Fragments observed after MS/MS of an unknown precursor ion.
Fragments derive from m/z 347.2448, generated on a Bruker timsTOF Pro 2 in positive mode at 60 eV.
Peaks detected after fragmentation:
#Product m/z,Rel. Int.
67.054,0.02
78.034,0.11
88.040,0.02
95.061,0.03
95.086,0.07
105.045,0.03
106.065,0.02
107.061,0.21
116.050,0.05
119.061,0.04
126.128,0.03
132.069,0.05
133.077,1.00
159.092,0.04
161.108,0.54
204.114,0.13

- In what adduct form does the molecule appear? [M+H]+
- Monoisotopic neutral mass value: 346.2369
- Which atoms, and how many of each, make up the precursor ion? C19H31N4O2+
- Annotate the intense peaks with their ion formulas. 204.114 C11H14N3O+; 161.108 C10H13N2+; 133.077 C8H9N2+; 132.069 C8H8N2+; 116.050 C8H6N+; 107.061 C6H7N2+; 95.086 C7H11+; 78.034 C5H4N+
- Fragment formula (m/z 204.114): C11H14N3O+
- The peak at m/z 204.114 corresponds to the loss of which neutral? C8H17NO
- Identify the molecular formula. C19H30N4O2
- Rings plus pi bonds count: 7
- What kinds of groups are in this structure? alcohol, urea, pyridine, piperidine
- Which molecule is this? 3-[(2-hydroxycyclohexyl)methyl]-3-methyl-1-[1-(pyridin-2-yl)piperidin-3-yl]urea
- Which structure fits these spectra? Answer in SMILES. C1CCCC(O)C1CN(C)C(=O)NC1CCCN(c2ccccn2)C1
